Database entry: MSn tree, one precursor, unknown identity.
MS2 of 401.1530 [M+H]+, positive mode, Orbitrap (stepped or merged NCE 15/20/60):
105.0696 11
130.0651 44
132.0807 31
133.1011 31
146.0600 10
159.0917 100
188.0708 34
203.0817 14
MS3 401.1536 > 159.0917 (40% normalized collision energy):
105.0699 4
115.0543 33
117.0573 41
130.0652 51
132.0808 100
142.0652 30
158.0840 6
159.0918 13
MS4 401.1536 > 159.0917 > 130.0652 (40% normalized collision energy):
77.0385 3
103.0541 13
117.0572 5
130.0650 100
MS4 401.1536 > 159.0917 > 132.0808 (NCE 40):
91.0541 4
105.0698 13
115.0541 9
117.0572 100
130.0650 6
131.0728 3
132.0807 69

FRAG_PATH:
C21H25N2O4S+ -(C11H14O4S)-> C10H11N2+ -(CH3N)-> C9H8N+
C21H25N2O4S+ -(C11H14O4S)-> C10H11N2+ -(CHN)-> C9H10N+
- Provide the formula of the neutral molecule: C21H24N2O4S
- SMILES: Cc1cc(C)c(C)c(S(=O)(=O)NC(Cc2c[nH]c3ccccc23)C(=O)O)c1C
